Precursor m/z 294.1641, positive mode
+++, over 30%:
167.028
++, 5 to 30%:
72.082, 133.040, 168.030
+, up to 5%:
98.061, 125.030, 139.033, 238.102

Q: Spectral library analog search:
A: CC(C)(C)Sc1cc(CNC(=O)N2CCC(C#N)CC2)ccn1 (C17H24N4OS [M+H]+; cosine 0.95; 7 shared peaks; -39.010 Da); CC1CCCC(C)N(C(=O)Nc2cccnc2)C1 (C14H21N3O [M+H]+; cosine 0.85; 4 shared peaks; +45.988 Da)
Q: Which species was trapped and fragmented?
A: [M+H]+
Q: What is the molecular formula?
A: C15H23N3OS
Q: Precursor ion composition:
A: C15H24N3OS+
Q: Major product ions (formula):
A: 238.102 C11H16N3OS+, 167.028 C7H7N2OS+, 133.040 C7H5N2O+, 72.082 C4H10N+
Q: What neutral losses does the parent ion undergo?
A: C4H8 (butene) to 238.102
Q: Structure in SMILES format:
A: CC(C)(C)Sc1cc(CNC(=O)N2CCCC2)ccn1
Q: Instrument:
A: Bruker timsTOF Pro 2
Q: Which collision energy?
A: 40 eV
Q: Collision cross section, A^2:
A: 172.7
